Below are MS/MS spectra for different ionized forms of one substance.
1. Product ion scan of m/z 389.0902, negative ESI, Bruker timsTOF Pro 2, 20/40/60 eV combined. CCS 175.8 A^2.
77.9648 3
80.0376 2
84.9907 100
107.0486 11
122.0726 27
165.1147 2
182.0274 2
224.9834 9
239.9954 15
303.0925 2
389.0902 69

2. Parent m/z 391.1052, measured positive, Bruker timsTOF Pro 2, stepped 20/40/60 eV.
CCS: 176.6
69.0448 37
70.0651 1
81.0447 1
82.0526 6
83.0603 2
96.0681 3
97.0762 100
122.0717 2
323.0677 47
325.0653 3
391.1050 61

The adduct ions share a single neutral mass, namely 390.0975 from 389.0902 as [M-H]-; 390.0979 from 391.1052 as [M+H]+.
Q: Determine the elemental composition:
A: C15H17F3N4O3S
Q: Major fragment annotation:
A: from the [M-H]- precursor, 239.9954 C7H5F3NO3S-; 224.9834 C7H4F3O3S-; 122.0726 C6H8N3-; 84.9907 CF3O-
Q: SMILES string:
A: CN1CCN(S(=O)(=O)c2ccccc2OC(F)(F)F)CC1c1ncc[nH]1
